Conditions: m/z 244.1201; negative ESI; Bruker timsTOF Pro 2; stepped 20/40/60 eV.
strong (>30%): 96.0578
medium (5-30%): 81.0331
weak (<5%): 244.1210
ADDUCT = [M-H]-
CANDIDATE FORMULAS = C12H15N5O (-1.2 ppm), C11H19NO5 (+4.3 ppm), C10H20N3O2P (-7.9 ppm), C11H20ClN3O (-8.6 ppm), C12H20FNOS (+9.8 ppm); 8 CHNOPSFCl formulas within 10 ppm
FORMULA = C12H15N5O
GROUPS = urea; pyridine; pyrazole
NAME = 3-(1-methyl-1H-pyrazol-5-yl)-1-[(3-methylpyridin-2-yl)methyl]urea
SMILES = c1(CNC(=O)Nc2ccnn2C)ncccc1C
